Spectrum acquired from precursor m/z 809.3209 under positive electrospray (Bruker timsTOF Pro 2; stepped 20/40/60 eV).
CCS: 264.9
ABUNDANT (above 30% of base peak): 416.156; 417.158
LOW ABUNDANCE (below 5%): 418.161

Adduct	[2M+Na]+
Neutral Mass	393.1664
Formula	C20H22F3N3O2
Precursor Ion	C40H44F6N6NaO4+
